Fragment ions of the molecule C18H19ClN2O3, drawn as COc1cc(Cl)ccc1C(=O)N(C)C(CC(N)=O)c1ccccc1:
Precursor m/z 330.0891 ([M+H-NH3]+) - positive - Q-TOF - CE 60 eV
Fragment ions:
Peak m/z  intensity [%]
77.039  21
84.983  8
102.046  14
103.055  66
111.000  72
115.056  9
125.988  100
131.049  10
153.980  15
169.006  81
Collision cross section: 179.1
